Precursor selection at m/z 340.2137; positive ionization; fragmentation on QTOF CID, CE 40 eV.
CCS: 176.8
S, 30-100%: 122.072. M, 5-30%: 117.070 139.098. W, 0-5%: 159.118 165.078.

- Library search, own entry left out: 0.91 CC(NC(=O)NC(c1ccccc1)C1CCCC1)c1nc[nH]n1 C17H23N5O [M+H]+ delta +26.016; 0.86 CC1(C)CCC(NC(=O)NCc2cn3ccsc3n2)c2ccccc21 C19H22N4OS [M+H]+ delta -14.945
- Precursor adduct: [M+H]+
- Which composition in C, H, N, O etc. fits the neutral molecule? C19H25N5O
- Main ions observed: 139.098 C6H11N4+, 122.072 C6H8N3+, 117.070 C9H9+
- Compound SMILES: CC1(CNC(=O)NC2CCCn3ncnc32)CCCc2ccccc21
